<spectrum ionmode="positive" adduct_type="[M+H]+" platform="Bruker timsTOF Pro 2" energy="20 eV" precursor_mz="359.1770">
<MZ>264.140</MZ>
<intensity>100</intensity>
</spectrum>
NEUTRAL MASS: 358.1693
FORMULA: C20H23FN2O3
FRAGMENTS: 264.140 C15H19FNO2+
SMILES: C(=O)(CCc1ccc(F)cc1)N1CC(OC)CC1COc1cccnc1
